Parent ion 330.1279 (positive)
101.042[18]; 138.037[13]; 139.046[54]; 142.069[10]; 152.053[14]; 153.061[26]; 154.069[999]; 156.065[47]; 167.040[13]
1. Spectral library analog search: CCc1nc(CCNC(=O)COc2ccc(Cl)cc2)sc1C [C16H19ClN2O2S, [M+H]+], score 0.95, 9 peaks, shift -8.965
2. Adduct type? [M+H]+
3. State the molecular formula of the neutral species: C17H19N3O2S
4. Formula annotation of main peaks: 154.069 C8H12NS+; 139.046 C7H9NS+
5. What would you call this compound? 2-(4-cyanophenoxy)-N-[2-(4-ethyl-5-methyl-1,3-thiazol-2-yl)ethyl]acetamide
6. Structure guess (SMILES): CCc1nc(CCNC(=O)COc2ccc(C#N)cc2)sc1C
7. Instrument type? Bruker timsTOF Pro 2
8. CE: 40 eV
9. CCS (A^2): 184.2
